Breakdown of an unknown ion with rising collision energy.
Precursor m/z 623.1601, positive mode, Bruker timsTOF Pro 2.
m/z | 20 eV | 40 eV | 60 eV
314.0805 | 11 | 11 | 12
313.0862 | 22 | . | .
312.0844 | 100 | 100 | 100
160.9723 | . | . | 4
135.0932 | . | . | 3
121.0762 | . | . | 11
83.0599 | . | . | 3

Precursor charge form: [2M+H]+
Main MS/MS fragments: 121.0762 C7H9N2+
Assigned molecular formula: C13H17N3O2S2
Structure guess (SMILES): Cc1ccc(S(=O)(=O)NCC2CCn3ccnc3C2)s1
Which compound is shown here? N-({5H,6H,7H,8H-imidazo[1,2-a]pyridin-7-yl}methyl)-5-methylthiophene-2-sulfonamide
